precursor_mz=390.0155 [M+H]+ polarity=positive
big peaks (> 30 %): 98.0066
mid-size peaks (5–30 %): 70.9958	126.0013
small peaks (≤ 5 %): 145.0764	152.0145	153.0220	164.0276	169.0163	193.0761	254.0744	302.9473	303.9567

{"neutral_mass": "389.0071", "candidate_formulas": "C10H16Cl2F3NO5S (+1.0 ppm), C12H10ClFN5O5P (-2.5 ppm), C14H13ClFN3O3S2 (+2.9 ppm), C16H9Cl2F4N3 (-7.0 ppm), C12H12ClF4N3OS2 (+9.2 ppm); 196 CHNOPSFCl formulas within 10 ppm", "formula": "C14H13ClFN3O3S2", "fragments": "126.0013 C5H4NOS+", "groups": "amide; sulfonamide; benzene ring; thiazole; aryl fluoride; aryl chloride", "smiles": "O=C(Cc1cscn1)Nc1cc(S(=O)(=O)NC2CC2)c(Cl)cc1F", "instrument": "Bruker timsTOF Pro 2", "collision_energy": "60 eV", "ccs": "189.2"}
